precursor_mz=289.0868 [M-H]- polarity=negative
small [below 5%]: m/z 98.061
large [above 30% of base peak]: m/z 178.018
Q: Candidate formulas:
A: C14H15ClN4O (+2.2 ppm), C13H15N4O2P (+2.8 ppm), C9H15ClF4N4 (+6.7 ppm), C11H15FN2O6 (+9.2 ppm); 49 CHNOPSFCl formulas within 10 ppm
Q: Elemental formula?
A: C14H15ClN4O
Q: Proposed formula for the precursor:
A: C14H14ClN4O-
Q: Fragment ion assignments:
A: 178.018 C8H5ClN3-
Q: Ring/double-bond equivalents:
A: 9
Q: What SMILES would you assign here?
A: O=C1NCCCC1CNc1cnc2cc(Cl)ccc2n1
Q: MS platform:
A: Bruker timsTOF Pro 2
Q: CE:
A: 20 eV
Q: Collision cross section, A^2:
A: 168.0
